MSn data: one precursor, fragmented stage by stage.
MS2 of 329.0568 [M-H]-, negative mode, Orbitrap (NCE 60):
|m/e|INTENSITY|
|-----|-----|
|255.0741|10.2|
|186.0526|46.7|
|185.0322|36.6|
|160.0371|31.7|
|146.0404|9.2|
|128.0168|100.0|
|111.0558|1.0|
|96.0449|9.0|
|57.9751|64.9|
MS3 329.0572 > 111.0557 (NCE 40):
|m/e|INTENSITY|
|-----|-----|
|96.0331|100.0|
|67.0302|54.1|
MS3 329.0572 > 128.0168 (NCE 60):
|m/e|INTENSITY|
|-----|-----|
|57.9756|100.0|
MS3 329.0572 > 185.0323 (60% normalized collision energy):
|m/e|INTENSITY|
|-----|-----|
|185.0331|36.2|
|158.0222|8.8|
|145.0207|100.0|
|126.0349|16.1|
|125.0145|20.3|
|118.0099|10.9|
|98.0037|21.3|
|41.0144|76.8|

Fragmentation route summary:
C14H12F3N2O2S- -(C9H6F3NO)-> C5H6NOS-
{"formula": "C14H13F3N2O2S", "smiles": "Cc1nc(SCC(=O)Nc2cccc(C(F)(F)F)c2)oc1C"}
